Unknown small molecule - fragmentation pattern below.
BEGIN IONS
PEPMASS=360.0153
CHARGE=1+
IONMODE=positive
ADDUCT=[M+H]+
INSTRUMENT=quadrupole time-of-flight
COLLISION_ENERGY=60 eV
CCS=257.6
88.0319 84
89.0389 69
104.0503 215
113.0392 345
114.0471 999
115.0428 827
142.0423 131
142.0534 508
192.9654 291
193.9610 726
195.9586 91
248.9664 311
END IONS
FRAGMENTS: 248.9664 C10H6BrN2O+
FORMULA: C16H11BrFN3O
GROUPS: amide; benzene ring; pyrazole; aryl fluoride; aryl bromide
SMILES: O=C(Nc1ccccc1F)c1[nH]nc(-c2ccccc2)c1Br
